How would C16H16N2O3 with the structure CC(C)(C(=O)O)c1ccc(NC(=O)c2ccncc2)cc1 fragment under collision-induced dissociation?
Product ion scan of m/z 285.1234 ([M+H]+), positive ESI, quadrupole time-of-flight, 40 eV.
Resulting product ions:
mz,intensity
239.119,64
199.087,64
181.077,10
164.072,27
135.081,38
134.097,71
118.065,16
107.050,21
106.029,91
96.045,13
79.042,100
78.034,21
Collision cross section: 168.3
